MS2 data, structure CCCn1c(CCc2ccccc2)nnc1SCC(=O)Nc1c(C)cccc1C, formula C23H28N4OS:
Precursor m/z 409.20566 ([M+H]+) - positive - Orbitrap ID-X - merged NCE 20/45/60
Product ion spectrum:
over 30% at m/z 218.07462, 288.11655, 409.20489.
5 to 30% at m/z 91.05409, 130.06500, 132.08070, 159.09147, 160.09933, 176.05283, 246.06960, 260.12144.
up to 5% at m/z 120.08069, 122.09624, 131.08530, 134.09635, 206.07451.
